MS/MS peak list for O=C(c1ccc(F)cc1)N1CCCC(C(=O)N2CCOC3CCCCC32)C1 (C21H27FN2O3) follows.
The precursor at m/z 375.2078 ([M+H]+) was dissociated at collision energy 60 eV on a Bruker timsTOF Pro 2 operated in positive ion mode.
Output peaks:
mz_values: [74.0162, 75.0239, 95.0302, 123.0250, 142.1234]
intensity_values: [2, 3, 32, 100, 3]
CCS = 190.9
